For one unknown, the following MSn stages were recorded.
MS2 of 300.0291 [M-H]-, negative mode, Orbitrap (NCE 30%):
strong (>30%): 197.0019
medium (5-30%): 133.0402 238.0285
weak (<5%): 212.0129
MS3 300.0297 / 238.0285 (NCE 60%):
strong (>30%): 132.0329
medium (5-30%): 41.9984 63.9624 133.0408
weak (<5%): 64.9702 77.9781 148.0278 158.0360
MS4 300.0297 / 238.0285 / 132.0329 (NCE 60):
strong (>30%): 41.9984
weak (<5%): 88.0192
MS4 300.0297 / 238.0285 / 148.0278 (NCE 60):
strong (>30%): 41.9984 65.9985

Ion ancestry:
C10H10N3O6S-, minus CH2O3 gives C9H8N3O3S-, minus C2H4NO2S gives C7H4N2O-
1. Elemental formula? C10H11N3O6S
2. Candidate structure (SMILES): O=C(O)C(CO)NS(=O)(=O)c1ccc2[nH]c(=O)[nH]c2c1
